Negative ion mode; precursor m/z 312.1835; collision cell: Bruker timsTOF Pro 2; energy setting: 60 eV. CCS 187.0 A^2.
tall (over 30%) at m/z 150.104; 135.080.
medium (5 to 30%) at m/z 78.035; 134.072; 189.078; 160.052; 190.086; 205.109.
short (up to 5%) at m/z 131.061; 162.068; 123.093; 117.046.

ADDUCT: [M-H]-
FORMULA: C17H23N5O
SMILES: CC(c1cccnc1)N(C)C(=O)Nc1cnc(C(C)(C)C)nc1
